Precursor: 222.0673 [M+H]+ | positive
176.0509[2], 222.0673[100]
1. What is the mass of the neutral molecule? 221.0601
2. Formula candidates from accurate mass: C10H8FN3O2 (-0.1 ppm), C12H12ClNO (-3.2 ppm), C5H11F4N3S (-4.3 ppm); 6 CHNOPSFCl formulas within 5 ppm
3. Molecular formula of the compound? C10H8FN3O2
4. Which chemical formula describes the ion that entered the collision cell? C10H9FN3O2+
5. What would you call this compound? 1-(4-fluorophenyl)-5-methyl-1H-1,2,4-triazole-3-carboxylic acid
6. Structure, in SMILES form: Cc1nc(C(=O)O)nn1-c1ccc(F)cc1
7. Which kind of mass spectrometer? Orbitrap ID-X
8. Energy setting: NCE 20
